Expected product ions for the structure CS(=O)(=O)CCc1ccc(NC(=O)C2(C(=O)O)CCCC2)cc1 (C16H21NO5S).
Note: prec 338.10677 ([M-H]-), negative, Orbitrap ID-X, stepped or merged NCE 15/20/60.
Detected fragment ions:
198.05913:999[C9H12NO2S-] 78.98548:540[CH3O2S-] 93.00117:323[C2H5O2S-] 294.11721:185[C15H20NO3S-] 63.96203:144[O2S-]
